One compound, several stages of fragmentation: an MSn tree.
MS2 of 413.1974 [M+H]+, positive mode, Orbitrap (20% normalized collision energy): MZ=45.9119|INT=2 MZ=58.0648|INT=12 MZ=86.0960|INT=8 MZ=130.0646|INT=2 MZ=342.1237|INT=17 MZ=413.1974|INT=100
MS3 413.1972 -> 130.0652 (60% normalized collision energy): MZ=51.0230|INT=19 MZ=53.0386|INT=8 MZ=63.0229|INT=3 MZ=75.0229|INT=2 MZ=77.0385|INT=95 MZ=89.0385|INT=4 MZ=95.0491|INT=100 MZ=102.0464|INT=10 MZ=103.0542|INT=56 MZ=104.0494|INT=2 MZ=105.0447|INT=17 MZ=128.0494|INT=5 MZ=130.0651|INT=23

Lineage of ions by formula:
C25H25N4O2+ -(C16H17N3O2)-> C9H8N+
formula	C25H24N4O2
class	Organoheterocyclic compounds > Indoles and derivatives > N-alkylindoles
name	bisindolylmaleimide i
smiles	CN(C)CCCn1cc(C2=C(c3c[nH]c4ccccc34)C(=O)NC2=O)c2ccccc21
